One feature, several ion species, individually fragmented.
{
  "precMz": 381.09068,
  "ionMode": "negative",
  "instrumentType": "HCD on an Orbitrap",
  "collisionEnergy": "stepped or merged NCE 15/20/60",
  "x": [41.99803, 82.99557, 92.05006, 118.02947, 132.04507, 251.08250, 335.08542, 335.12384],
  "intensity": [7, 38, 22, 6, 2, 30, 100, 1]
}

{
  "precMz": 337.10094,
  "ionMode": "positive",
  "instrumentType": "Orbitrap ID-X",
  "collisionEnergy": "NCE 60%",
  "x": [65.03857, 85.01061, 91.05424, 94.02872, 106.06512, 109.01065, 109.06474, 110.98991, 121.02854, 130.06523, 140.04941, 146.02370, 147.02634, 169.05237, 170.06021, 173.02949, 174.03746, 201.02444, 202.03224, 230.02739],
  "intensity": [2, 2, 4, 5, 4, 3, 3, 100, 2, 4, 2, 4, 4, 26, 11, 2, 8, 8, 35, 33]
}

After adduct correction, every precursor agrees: 336.0925 from 381.09068 as [M+HCOO]-, 336.0937 from 337.10094 as [M+H]+.
Formula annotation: C19H16N2O2S
Interpreted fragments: from the [M+H]+ precursor, 230.02739 C12H8NO2S+, 202.03224 C11H8NOS+, 201.02444 C11H7NOS+, 174.03746 C10H8NS+, 110.98991 C5H3OS+
Which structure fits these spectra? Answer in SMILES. c1(C(=O)Nc2cccc(C)c2)cccc(NC(=O)c2cccs2)c1
